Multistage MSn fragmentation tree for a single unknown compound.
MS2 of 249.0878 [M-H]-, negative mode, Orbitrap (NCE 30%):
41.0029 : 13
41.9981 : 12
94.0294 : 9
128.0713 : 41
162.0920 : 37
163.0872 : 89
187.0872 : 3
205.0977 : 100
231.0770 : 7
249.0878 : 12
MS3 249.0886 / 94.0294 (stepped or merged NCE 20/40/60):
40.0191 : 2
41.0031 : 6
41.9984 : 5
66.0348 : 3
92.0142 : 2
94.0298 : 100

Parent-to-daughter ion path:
C12H13N2O4-, minus C7H9NO3 gives C5H4NO-
Formula	C12H14N2O4
Smiles	O=C(O)C1CCCCN1C(=O)c1ccc(=O)[nH]c1
